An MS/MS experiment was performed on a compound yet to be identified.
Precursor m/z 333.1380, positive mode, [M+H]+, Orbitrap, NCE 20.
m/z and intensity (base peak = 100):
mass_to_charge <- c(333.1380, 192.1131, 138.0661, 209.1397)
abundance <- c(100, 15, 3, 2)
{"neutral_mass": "332.1307", "precursor_ion": "C16H21N4O2S+", "formula": "C16H20N4O2S", "rdbe": "9", "groups": "amide; piperidine; thiophene; pyrimidine", "smiles": "Cc1cc(=O)nc(N2CCC(NC(=O)Cc3cccs3)CC2)[nH]1", "name": "N-(1-(4-methyl-6-oxo-1,6-dihydropyrimidin-2-yl)piperidin-4-yl)-2-(thiophen-2-yl)acetamide"}
